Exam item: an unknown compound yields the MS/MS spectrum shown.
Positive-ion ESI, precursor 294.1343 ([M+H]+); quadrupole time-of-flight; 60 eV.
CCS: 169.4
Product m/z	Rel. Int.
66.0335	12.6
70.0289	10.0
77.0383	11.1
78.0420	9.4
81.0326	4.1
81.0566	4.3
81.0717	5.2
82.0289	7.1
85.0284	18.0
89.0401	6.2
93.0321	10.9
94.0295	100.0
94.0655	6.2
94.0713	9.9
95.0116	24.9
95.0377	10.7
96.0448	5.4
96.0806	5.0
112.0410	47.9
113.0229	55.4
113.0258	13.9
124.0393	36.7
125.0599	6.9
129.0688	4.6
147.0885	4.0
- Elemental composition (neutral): C15H19NO5
- Structure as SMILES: COc1cccc(OC(C)CNC(=O)C2CC2C(=O)O)c1
